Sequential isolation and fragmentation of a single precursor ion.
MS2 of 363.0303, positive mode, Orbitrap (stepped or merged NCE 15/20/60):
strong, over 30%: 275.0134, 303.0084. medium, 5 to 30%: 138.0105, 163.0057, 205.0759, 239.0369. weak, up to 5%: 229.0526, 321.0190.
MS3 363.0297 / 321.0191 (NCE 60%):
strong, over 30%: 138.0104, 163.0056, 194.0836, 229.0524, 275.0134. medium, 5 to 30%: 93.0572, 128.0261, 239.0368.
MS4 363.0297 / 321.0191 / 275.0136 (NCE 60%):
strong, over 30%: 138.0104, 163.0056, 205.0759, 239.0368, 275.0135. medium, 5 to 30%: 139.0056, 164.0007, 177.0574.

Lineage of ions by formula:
C17H13Cl2N2O3+, minus C2H2O gives C15H11Cl2N2O2+, minus CH2O2 gives C14H9Cl2N2+
Ion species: [M+H]+. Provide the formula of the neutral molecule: C17H12Cl2N2O3. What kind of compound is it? 1,4-benzodiazepines. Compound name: Lorazepam acetate. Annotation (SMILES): CC(=O)OC1N=C(c2ccccc2Cl)c2cc(Cl)ccc2NC1=O.
